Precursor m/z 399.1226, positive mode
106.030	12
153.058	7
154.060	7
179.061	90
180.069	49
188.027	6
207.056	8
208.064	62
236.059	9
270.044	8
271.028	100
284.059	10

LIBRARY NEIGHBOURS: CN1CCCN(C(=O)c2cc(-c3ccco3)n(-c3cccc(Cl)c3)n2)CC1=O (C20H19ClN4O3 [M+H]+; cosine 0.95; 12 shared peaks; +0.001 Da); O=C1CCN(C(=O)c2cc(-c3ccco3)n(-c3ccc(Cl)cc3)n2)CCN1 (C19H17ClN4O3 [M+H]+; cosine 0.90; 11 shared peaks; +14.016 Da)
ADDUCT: [M+H]+
FORMULA: C20H19ClN4O3
GROUPS: amide, lactam, benzene ring, furan, pyrazole, aryl chloride
SMILES: CN1CCCN(C(=O)c2cc(-c3ccco3)n(-c3ccc(Cl)cc3)n2)CC1=O
INSTRUMENT: Bruker timsTOF Pro 2
COLLISION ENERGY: 60 eV
CCS: 193.1
